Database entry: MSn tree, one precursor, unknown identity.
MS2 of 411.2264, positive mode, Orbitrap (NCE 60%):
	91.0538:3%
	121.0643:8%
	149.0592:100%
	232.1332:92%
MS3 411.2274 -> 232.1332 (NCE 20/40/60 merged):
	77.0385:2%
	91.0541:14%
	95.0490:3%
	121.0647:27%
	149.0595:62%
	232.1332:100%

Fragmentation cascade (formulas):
C24H31N2O4+ -(C10H13NO2)-> C14H18NO2+
Question: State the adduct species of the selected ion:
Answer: [M+H]+
Question: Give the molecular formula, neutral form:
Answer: C24H30N2O4
Question: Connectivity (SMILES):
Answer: COc1ccc(C(=O)N2CCCC2COc2ccc(C(=O)NC(C)C)cc2)c(C)c1
Question: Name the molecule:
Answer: 4-{[1-(4-METHOXY-2-METHYLBENZOYL)PYRROLIDIN-2-YL]METHOXY}-N-(PROPAN-2-YL)BENZAMIDE
